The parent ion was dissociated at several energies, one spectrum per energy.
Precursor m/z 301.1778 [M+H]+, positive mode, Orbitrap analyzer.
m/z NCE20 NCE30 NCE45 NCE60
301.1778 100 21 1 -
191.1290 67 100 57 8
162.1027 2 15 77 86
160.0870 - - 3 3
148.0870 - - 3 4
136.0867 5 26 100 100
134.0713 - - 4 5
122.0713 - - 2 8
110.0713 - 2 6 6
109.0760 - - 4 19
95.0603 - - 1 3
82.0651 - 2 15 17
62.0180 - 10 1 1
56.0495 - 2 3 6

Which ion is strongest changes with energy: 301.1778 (C15H21N6O+) at the low end, 136.0867 (C7H10N3+) at the high end.
1. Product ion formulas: 191.1290 C10H15N4+; 162.1027 C9H12N3+; 136.0867 C7H10N3+; 82.0651 C5H8N+
2. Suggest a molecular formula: C15H20N6O
3. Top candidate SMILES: C1(c2nnc(CN3CCN(c4cc(C)ncn4)CC3)o2)CC1
